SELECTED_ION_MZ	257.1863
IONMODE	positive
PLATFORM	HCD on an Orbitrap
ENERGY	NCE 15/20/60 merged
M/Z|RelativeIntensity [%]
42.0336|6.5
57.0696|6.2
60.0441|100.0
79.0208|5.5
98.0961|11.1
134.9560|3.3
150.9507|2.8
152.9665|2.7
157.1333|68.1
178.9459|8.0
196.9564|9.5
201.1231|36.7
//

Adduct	[M+H]+
Neutral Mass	256.1787
Diagnostic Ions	57.0696 = butyl cation
Formula	C13H24N2O3
Groups	primary amine; carbamate; piperidine
Smiles	O1CC(N)CC12CCN(C(=O)OC(C)(C)C)CC2
